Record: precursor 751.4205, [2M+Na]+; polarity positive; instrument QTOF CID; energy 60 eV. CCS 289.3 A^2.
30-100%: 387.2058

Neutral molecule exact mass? 364.2151. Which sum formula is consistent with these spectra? C23H28N2O2.
